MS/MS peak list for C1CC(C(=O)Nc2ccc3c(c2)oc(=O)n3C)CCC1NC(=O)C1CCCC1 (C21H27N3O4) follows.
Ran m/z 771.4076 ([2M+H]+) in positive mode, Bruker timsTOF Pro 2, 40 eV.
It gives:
MODERATE (5 to 30%): m/z 126.091 [C7H12NO+]	222.150 [C13H20NO2+]	272.140 [C15H18N3O2+]	290.150 [C15H20N3O3+]
MAJOR (over 30%): m/z 386.208 [C21H28N3O4+]
